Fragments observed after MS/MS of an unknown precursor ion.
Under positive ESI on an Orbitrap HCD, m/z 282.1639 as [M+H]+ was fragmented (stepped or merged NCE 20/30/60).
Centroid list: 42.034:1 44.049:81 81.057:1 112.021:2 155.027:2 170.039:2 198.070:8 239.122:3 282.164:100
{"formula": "C14H23N3OS", "smiles": "CCCCCCOc1nsnc1C1=CCCN(C)C1", "name": "Xanomeline"}
